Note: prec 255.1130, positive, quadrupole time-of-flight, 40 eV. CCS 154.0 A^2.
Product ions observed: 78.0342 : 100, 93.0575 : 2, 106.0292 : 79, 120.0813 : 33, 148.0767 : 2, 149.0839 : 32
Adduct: [M+H-CH3OH]+
Formula: C16H18N2O3
Smiles: COCc1ccc(C2CCCN2C(=O)c2cccnc2)o1
